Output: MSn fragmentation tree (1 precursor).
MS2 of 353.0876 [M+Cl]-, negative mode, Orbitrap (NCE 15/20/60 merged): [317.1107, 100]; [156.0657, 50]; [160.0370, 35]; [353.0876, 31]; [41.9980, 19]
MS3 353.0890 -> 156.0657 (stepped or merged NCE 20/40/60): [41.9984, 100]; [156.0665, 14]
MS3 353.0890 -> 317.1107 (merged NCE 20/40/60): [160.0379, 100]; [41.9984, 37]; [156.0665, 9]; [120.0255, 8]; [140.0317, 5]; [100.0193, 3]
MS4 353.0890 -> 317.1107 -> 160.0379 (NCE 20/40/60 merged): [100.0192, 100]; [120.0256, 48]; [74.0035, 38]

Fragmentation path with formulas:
C14H17ClF3N2O3- -(C7H7ClF3N)-> C7H10NO3-
C14H17ClF3N2O3- -(ClH)-> C14H16F3N2O3- -(C7H11NO3)-> C7H5F3N-
What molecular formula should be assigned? C14H17F3N2O3. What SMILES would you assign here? O=C(NCC1(O)CCOCC1)Nc1ccccc1C(F)(F)F.
